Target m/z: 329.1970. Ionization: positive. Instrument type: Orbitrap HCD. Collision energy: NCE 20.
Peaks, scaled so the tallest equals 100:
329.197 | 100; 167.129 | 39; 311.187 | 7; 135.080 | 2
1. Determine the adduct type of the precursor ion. [M+H]+
2. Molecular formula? C18H24N4O2
3. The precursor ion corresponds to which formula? C18H25N4O2+
4. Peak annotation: 311.187 C18H23N4O+, 167.129 C8H15N4+
5. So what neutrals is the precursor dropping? H2O (water) to 311.187
6. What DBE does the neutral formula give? 9
7. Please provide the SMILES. CCOc1ccc(CC(=O)N2CCC(c3nncn3C)CC2)cc1
8. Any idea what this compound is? 2-(4-ETHOXYPHENYL)-1-[4-(4-METHYL-4H-1,2,4-TRIAZOL-3-YL)PIPERIDIN-1-YL]ETHAN-1-ONE
